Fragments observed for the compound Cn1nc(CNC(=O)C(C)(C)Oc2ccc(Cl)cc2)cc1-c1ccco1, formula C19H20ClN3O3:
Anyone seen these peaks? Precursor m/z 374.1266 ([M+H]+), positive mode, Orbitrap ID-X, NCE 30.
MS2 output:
(161.071,1.00) = C9H9N2O+; (218.129,0.17) = C12H16N3O+; (247.131,0.06); (176.082,0.04) = C9H10N3O+; (189.102,0.03); (169.041,0.03) = C9H10ClO+; (246.124,0.02) = C13H16N3O2+
